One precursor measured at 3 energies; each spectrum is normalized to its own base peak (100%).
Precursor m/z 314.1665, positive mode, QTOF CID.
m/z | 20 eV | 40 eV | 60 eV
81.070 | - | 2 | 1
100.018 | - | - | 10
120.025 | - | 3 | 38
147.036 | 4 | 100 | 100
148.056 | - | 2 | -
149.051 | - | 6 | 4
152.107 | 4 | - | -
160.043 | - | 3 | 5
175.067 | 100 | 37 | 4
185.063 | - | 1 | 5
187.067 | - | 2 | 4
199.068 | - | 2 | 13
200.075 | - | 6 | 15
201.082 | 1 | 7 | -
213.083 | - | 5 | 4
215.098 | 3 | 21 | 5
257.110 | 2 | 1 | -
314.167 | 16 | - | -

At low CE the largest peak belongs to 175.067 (C10H8FN2+); by high CE, 147.036 (C8H4FN2+) is largest.
adduct: [M+H]+
fragments: 215.098 C13H12FN2+, 200.075 C12H9FN2+, 199.068 C12H8FN2+, 175.067 C10H8FN2+, 147.036 C8H4FN2+, 120.025 C7H3FN+
formula: C18H20FN3O
smiles: N#Cc1cc(F)ccc1N1CCC2C(CCC(=O)N2C2CC2)C1
